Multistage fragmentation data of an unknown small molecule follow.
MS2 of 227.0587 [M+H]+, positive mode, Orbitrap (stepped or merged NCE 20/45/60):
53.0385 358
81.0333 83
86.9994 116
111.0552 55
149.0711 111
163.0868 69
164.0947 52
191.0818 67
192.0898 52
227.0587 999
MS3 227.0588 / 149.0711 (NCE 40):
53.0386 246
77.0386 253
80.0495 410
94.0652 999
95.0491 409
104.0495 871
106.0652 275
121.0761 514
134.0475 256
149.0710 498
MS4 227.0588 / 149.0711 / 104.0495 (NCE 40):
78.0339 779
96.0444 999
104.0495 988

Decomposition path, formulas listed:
C10H12ClN2O2+, minus C2H3ClO gives C8H9N2O+, minus CH3NO gives C7H6N+
Determine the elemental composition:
C10H11ClN2O2
Give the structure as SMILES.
Cc1c(C)n2c(CCl)c(C)c(=O)n2c1=O
Compound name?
Monochlorobimane
